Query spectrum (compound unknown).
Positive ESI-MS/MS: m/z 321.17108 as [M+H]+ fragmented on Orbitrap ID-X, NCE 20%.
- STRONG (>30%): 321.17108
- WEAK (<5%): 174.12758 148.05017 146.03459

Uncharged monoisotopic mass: 320.1637
Molecular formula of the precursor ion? C19H21N4O+
Fragment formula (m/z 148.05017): C7H6N3O+
Chemical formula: C19H20N4O
What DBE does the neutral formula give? 12
Moieties: amide; benzene ring; pyridine; piperidine; imidazole
Molecular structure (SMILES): n1cc(C(=O)N2CCC(c3ccccc3)C(C)C2)cc2[nH]cnc12
